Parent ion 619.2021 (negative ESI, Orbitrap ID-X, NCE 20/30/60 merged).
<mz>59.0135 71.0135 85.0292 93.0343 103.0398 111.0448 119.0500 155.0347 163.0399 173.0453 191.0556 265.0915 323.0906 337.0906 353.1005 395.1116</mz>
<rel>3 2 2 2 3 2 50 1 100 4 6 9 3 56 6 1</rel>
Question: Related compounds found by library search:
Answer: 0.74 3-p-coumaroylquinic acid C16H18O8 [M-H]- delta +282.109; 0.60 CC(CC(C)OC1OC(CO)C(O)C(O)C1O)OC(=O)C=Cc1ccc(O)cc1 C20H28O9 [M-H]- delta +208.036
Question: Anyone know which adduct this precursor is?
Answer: [M-H]-
Question: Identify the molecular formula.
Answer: C30H36O14
Question: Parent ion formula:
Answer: C30H35O14-
Question: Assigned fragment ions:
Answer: 337.0906 C16H17O8-; 163.0399 C9H7O3-; 119.0500 C8H7O-
Question: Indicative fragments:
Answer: 163.0399 = coumarate, 59.0135 = acetate or sugar cross-ring ion
Question: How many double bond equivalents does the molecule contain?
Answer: 13
Question: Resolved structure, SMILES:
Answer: COc1cc(C2Oc3c(OC)cc(C=CC(=O)OCC4OC(OC(C)(C)C(=O)O)C(O)C(O)C4O)cc3C2CO)ccc1O
